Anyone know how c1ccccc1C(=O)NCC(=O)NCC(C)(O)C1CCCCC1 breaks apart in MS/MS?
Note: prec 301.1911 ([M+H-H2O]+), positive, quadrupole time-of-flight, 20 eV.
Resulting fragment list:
| Mass | INTENSITY | label |
| ---: | ---: | ---: |
| 81.0702 | 0.11 | C6H9+ |
| 105.0344 | 0.21 | C7H5O+ |
| 123.1179 | 0.28 | C9H15+ |
| 134.0611 | 0.22 | C8H8NO+ |
| 140.1444 | 0.73 | C9H18N+ |
| 162.0559 | 1.00 | C9H8NO2+ |
| 179.0831 | 0.11 | C9H11N2O2+ |
| 301.1916 | 0.18 | C18H25N2O2+ |
CCS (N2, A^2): 177.1
